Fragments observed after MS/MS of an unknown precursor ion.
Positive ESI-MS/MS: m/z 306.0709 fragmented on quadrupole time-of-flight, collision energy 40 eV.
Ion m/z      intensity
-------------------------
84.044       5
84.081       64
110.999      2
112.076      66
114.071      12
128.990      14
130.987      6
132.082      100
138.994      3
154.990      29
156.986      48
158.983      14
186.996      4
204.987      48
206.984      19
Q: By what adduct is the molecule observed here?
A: [M+H]+
Q: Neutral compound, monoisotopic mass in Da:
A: 305.0630
Q: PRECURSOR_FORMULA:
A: C13H15ClF2NO3+
Q: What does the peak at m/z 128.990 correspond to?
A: C6H3ClF+
Q: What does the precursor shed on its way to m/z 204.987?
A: C5H11NO
Q: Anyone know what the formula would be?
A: C13H14ClF2NO3
Q: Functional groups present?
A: amide; alcohol; benzene ring; piperidine; aryl chloride
Q: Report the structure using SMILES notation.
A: FC(F)Oc1ccc(Cl)cc1C(=O)N1CCC(O)CC1
Q: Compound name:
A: 1-[5-chloro-2-(difluoromethoxy)benzoyl]piperidin-4-ol
